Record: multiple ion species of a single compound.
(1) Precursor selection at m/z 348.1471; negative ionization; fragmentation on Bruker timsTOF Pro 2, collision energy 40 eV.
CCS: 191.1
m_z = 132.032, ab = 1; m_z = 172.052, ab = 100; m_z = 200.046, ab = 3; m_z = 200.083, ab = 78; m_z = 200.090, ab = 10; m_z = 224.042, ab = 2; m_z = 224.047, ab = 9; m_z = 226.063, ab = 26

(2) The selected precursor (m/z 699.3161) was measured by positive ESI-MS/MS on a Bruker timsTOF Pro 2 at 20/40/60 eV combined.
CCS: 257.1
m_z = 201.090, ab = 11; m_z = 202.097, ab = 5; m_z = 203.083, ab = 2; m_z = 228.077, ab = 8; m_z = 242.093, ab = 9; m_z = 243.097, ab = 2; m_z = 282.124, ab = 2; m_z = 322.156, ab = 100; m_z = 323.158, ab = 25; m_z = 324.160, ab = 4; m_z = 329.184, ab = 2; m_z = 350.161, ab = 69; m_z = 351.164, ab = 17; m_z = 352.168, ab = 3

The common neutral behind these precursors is 349.1544 from 348.1471 as [M-H]-, 349.1544 from 699.3161 as [2M+H]+.
Formula: C19H19N5O2. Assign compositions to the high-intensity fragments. from the [2M+H]+ precursor, 350.161 C19H20N5O2+, 322.156 C19H20N3O2+, 242.093 C13H12N3O2+, 228.077 C12H10N3O2+. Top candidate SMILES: N1=NC1(CCC#C)CCC(=O)Nc1ccc2nc3n(c(=O)c2c1)CCC3.
